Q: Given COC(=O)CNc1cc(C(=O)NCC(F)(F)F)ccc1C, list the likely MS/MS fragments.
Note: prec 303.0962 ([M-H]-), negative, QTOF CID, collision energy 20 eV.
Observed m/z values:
'103.9955': 8
'124.0015': 12
'146.0611': 19
'183.0568': 3
'203.0631': 6
'211.0516': 8
'231.0580': 20
'243.0751': 7
'251.0635': 12
'271.0704': 100
'303.0971': 20
